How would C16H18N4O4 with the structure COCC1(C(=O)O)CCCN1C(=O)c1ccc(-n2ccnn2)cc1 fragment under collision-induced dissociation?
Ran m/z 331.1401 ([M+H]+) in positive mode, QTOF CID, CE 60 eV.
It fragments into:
#	m/z	intensity %	annotation
1	89.039	100	C7H5+
2	116.050	63	C8H6N+
3	104.026	54
4	144.046	32	C9H6NO+
5	75.024	25	C6H3+
6	145.064	23	C10H9O+
7	76.031	15	C6H4+
8	74.016	4	C6H2+
9	231.090	4
10	130.066	3	C9H8N+
11	114.092	3	C6H12NO+
12	82.066	3	C5H8N+
13	159.080	3
CCS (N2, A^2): 178.1
